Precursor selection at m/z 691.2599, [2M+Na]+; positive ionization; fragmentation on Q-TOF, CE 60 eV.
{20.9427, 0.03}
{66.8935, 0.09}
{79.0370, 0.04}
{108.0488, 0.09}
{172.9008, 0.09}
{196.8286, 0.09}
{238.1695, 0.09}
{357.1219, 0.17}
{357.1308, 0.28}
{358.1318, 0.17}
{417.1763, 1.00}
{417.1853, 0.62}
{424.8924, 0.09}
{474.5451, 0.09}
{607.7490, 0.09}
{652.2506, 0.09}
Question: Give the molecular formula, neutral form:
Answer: C17H22N2O3S
Question: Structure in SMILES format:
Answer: N1(C(=O)c2coc(-c3csc(C)n3)c2)CCC(CO)(CCC)C1
